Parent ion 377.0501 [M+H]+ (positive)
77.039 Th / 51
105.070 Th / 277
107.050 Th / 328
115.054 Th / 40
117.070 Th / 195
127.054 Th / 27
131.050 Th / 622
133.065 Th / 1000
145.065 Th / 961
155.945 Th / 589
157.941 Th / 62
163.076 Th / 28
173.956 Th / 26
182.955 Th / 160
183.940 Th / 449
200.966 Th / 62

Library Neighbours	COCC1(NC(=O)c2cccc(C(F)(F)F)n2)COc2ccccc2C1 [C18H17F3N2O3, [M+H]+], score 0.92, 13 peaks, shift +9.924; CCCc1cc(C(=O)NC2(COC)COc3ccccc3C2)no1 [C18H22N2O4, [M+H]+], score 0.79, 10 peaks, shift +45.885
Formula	C17H17BrN2O3
Fragments	145.065 C10H9O+, 133.065 C9H9O+, 131.050 C9H7O+
Diagnostic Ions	77.039 = phenyl
Name	3-bromo-N-[3-(methoxymethyl)-3,4-dihydro-2H-1-benzopyran-3-yl]pyridine-2-carboxamide
Smiles	COCC1(NC(=O)c2ncccc2Br)COc2ccccc2C1
Instrument	Bruker timsTOF Pro 2
Collision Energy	40 eV
Ccs	173.9
